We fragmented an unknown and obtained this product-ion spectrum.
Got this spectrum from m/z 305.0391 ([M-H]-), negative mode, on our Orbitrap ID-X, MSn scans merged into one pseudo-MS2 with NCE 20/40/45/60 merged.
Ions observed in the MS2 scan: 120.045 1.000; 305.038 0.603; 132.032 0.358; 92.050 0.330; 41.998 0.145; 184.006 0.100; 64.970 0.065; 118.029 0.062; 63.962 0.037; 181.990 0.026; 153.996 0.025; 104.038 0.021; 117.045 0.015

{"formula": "C14H11FN2O3S", "smiles": "O=C1Nc2ccccc2S(=O)(=O)N1Cc1ccc(F)cc1"}
